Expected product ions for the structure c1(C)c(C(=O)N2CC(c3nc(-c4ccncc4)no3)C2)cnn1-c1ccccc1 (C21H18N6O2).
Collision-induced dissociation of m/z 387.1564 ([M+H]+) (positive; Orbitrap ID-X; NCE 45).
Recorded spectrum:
    m/z (Th)         Int.   annotation
--------------------------------------
    120.0552           46      C6H6N3+
    121.0394          134     C6H5N2O+
    135.0439           21
    174.0663         1000     C9H8N3O+
    185.0711           64    C11H9N2O+
